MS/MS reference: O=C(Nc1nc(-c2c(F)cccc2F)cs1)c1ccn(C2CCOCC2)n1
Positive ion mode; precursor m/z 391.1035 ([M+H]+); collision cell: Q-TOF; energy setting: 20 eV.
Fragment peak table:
TALL [>30%]: m/z 307.0469 [C13H9F2N4OS+] 391.1043 [C18H17F2N4O2S+]
MEDIUM [5-30%]: m/z 213.0301 [C9H7F2N2S+] 225.0301 319.0467 [C14H9F2N4OS+]
SHORT [<5%]: m/z 83.0500 [C5H7O+] 239.0092 [C10H5F2N2OS+]
